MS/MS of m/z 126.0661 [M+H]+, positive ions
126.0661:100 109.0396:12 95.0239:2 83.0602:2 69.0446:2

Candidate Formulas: C5H7N3O (-0.7 ppm)
Formula: C5H7N3O
Fragments: 109.0396 C5H5N2O+
Smiles: COc1nccc(N)n1
Name: 2-methoxypyrimidin-4-amine
Instrument: Orbitrap ID-X
Collision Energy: NCE 20
